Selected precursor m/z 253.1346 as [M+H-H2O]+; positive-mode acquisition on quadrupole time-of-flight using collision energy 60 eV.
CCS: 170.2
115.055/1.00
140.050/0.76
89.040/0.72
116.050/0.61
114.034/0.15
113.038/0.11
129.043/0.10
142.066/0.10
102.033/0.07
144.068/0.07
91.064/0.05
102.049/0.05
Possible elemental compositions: C16H18N2O2 (+3.9 ppm), C13H22ClF3 (+6.2 ppm), C11H24FO4P (-6.4 ppm); 20 CHNOPSFCl formulas within 10 ppm. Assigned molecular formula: C16H18N2O2. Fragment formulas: 140.050 C10H6N+, 116.050 C8H6N+, 115.055 C9H7+, 114.034 C8H4N+, 113.038 C9H5+. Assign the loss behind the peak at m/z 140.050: C6H11NO. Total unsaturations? 9. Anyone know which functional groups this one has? amide; alcohol; nitrile; benzene ring. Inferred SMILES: N#Cc1cccc(C2(NC(=O)CC3(O)CCC3)CC2)c1. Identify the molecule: N-[1-(3-cyanophenyl)cyclopropyl]-2-(1-hydroxycyclobutyl)acetamide.
